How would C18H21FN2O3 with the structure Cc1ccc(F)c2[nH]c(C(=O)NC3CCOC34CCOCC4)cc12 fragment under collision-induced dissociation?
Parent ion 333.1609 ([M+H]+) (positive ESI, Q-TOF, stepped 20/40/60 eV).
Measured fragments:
77.0382:16 79.0538:11 93.0699:20 95.0857:30 97.0648:35 121.0449:39 123.0807:30 140.1074:55 141.0915:50 148.0559:44 150.0716:35 158.1179:45 176.0511:79 193.0779:61 303.1514:11 333.1620:100
